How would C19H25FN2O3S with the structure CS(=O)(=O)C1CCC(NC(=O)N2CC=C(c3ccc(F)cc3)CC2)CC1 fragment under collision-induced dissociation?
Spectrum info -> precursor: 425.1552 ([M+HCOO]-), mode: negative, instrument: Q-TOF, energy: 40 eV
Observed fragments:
[63.9608, 3%] = O2S-; [78.9852, 41%] = CH3O2S-; [95.0287, 12%]; [160.0446, 3%]; [176.0878, 100%] = C11H11FN-; [202.0542, 47%] = C8H12NO3S-; [297.0966, 2%]
Collision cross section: 203.4
